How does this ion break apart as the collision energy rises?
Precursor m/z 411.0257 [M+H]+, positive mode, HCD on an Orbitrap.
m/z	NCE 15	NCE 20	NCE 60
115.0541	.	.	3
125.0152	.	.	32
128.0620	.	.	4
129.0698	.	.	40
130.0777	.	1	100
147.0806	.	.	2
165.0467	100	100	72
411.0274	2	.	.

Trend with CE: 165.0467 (C10H10Cl+) dominant early, 130.0777 (C10H10+) dominant late.
Main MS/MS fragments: 165.0467 C10H10Cl+, 130.0777 C10H10+, 129.0698 C10H9+, 125.0152 C7H6Cl+. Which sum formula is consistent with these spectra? C19H17Cl3N2S. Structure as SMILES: Clc1ccc(CCC(Cn2ccnc2)Sc2c(Cl)cccc2Cl)cc1. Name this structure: Butoconazole.
